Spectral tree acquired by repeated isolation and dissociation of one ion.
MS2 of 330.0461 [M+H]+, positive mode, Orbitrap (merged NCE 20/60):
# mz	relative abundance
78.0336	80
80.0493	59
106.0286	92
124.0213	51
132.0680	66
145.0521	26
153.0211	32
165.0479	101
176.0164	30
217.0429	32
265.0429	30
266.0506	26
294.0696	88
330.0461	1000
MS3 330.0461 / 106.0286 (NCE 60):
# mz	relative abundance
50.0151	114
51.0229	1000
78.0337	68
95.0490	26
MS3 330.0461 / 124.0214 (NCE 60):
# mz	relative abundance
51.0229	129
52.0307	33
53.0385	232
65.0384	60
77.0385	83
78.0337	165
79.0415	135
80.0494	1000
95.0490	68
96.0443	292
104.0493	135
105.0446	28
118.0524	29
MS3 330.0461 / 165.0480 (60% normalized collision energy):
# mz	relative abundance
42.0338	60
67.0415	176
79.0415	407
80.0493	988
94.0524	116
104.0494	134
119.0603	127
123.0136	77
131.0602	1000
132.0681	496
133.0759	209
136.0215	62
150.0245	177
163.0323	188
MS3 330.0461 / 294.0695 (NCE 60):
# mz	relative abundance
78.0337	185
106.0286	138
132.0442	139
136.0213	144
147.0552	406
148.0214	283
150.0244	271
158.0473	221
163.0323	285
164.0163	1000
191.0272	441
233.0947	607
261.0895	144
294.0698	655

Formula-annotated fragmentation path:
C16H13ClN3OS+, minus C10H9ClN2S gives C6H4NO+
C16H13ClN3OS+, minus ClH gives C16H12N3OS+
1. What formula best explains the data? C16H12ClN3OS
2. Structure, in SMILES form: Cc1nc(Nc2ccc(Cl)cc2)sc1C(=O)c1ccncc1
